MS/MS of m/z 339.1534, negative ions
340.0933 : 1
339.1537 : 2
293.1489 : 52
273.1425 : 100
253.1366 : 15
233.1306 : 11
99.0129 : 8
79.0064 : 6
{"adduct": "[M+HCOO]-", "neutral_mass": "294.1555", "formula": "C13H21F3N2O2", "groups": "amide, alcohol, tertiary amine, pyrrolidine, trifluoromethyl", "name": "4,4,4-trifluoro-N-[(1R,2S)-2-(3-hydroxypyrrolidin-1-yl)cyclopentyl]butanamide", "smiles": "FC(F)(F)CCC(=O)NC1CCCC1N1CCC(O)C1", "instrument": "Bruker timsTOF Pro 2", "collision_energy": "stepped 20/40/60 eV", "ccs": "173.3"}
